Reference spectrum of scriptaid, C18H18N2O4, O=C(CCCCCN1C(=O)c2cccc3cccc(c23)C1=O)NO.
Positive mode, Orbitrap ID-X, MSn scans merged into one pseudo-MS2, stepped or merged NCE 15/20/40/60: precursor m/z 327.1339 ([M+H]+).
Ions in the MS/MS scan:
96.081:17[C6H10N+] 170.060:42[C11H8NO+] 180.044:100[C12H6NO+] 198.055:75[C12H8NO2+] 210.055:58[C13H8NO2+] 266.118:19[C17H16NO2+] 276.102:12[C18H14NO2+] 294.113:85[C18H16NO3+]
